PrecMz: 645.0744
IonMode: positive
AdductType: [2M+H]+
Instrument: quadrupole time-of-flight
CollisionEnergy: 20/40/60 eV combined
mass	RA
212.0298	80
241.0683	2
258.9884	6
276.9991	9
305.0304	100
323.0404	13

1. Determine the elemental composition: C15H14O4S2
2. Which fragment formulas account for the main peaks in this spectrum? 323.0404 C15H15O4S2+, 305.0304 C15H13O3S2+, 276.9991 C13H9O3S2+, 258.9884 C13H7O2S2+, 212.0298 C13H8OS+
3. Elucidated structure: CCS(=O)(=O)c1ccc(Sc2ccccc2C(=O)O)cc1
